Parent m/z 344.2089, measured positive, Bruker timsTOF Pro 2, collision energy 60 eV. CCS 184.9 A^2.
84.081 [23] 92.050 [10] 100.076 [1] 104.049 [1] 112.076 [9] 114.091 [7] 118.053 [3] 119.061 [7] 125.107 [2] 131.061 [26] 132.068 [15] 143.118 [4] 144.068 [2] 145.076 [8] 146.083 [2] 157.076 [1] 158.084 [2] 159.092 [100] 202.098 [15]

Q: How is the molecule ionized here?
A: [M+H]+
Q: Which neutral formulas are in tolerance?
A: C18H25N5O2 (+2.3 ppm), C12H27F2N5O4 (-4.3 ppm), C13H26ClN9 (+4.8 ppm), C14H31ClFN3O3 (-6.3 ppm); 28 CHNOPSFCl formulas within 10 ppm
Q: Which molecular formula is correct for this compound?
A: C18H25N5O2
Q: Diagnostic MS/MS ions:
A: 84.081 = tetrahydropyridinium (piperidine type)
Q: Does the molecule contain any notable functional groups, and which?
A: amide, urea, benzene ring, piperidine, imidazole
Q: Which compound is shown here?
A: N1-[3-(1H-1,3-benzodiazol-2-yl)propyl]-N3-methylpiperidine-1,3-dicarboxamide
Q: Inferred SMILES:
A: CNC(=O)C1CCCN(C(=O)NCCCc2nc3ccccc3[nH]2)C1
